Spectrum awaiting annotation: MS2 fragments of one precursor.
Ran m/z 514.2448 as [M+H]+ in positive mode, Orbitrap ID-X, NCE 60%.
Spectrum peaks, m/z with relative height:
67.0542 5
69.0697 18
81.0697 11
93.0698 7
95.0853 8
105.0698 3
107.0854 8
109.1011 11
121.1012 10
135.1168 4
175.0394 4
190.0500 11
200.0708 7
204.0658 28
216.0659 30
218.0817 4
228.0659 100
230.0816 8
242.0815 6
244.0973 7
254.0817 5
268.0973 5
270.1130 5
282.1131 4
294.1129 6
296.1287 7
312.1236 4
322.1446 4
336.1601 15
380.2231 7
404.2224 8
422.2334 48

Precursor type [M+H]+; M(neutral) = 514.2448 - 1.0073 = 513.2375 Da.
Accurate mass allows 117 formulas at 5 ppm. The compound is C28H35NO8 (+2.4 ppm, 12 rings plus double bonds).
Working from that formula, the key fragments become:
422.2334 C26H32NO4+, loss of C2H4O4
336.1601 C21H22NO3+, loss of C7H14O5
216.0659 C12H10NO3+, loss of C16H26O5
121.1012 C9H13+, loss of C19H23NO8
109.1011 C8H13+, loss of C20H23NO8
81.0697 C6H9+, loss of C22H27NO8
69.0697 C5H9+, loss of C23H27NO8; prenyl cation
Give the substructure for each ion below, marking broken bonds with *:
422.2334 *CCC(*)N1Cc2c(cc3c4c2OC2C4C(CCC2(C)O)C(C)(CCC=C(C)C)O3)C1=O
109.1011 *C(*)(C)CCC=C(C)C
81.0697 *CCC=C(C)C
69.0697 *CC=C(C)C
Everything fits CC(C)=CCCC1(C)Oc2cc3c(c4c2C2C(O4)C(C)(O)CCC21)CN(C(CCC(=O)O)C(=O)O)C3=O, a C28H35NO8 molecule.
